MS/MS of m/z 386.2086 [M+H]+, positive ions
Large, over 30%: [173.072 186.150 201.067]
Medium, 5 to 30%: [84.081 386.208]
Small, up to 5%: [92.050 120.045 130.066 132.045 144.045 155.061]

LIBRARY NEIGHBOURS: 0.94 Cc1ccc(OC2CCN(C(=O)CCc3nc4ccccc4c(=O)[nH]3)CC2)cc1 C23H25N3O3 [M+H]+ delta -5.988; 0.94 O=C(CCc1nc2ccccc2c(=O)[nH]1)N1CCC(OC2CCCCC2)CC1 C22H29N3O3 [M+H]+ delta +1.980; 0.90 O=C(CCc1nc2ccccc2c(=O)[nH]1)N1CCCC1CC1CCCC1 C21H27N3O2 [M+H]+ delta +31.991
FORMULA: C21H27N3O4
FRAGMENTS: 201.067 C11H9N2O2+; 186.150 C10H20NO2+; 173.072 C10H9N2O+
GROUPS: amide; benzene ring; piperidine; pyrimidine
SMILES: O=C(CCc1nc2ccccc2c(=O)[nH]1)N1CCC(OCC2CCCO2)CC1
INSTRUMENT: Bruker timsTOF Pro 2
COLLISION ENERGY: 20/40/60 eV combined
CCS: 186.0
